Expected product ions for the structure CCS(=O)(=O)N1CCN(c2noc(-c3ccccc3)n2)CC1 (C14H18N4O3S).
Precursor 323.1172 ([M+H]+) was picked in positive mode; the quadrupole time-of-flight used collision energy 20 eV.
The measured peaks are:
>30%: 323.1177. 5-30%: 162.0666 231.1244 105.0343 188.0833 230.1169 280.1116. <5%: 84.0681 109.0641 187.0733 174.0662 201.1128.
